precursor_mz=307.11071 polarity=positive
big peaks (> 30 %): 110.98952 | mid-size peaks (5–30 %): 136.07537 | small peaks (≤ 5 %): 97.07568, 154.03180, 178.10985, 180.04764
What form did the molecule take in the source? [M+H]+
Neutral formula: C15H18N2O3S
Formula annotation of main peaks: 180.04764 C9H10NOS+, 136.07537 C8H10NO+, 110.98952 C5H3OS+
Molecular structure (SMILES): N1(C(=O)c2cccs2)CCN(CC(O)c2ccco2)CC1
Which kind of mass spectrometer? Orbitrap ID-X
Which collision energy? 60% (normalized)
